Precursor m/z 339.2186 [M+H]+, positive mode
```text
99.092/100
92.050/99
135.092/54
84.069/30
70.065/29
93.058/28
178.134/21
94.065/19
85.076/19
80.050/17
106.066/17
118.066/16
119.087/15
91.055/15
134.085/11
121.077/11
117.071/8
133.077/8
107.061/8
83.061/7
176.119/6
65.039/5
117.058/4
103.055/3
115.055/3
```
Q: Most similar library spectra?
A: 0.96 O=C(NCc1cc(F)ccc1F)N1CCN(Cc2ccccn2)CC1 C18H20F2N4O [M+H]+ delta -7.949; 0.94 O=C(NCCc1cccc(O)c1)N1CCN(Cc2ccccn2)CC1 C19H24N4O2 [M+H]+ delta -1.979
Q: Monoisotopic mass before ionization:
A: 338.2107
Q: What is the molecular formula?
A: C20H26N4O
Q: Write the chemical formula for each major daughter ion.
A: 178.134 C10H16N3+, 135.092 C8H11N2+, 99.092 C5H11N2+, 94.065 C6H8N+, 93.058 C6H7N+, 92.050 C6H6N+, 84.069 C4H8N2+, 70.065 C4H8N+
Q: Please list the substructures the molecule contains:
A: tertiary amine; urea; benzene ring; pyridine; piperazine
Q: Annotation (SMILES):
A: Cc1cccc(CCNC(=O)N2CCN(Cc3ccccn3)CC2)c1
Q: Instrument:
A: Bruker timsTOF Pro 2
Q: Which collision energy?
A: 60 eV
Q: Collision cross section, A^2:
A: 175.5
